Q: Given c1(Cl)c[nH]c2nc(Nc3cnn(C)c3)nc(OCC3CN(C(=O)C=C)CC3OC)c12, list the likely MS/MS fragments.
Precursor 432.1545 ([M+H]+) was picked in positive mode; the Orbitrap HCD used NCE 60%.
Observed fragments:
55.0177|0.139
55.0540|0.055
67.0414|0.022
80.0492|0.043
82.0648|1.000
84.0805|0.059
85.0645|0.039
114.0912|0.531
119.0853|0.024
168.1020|0.023
188.0821|0.070
207.0073|0.021
248.0341|0.049
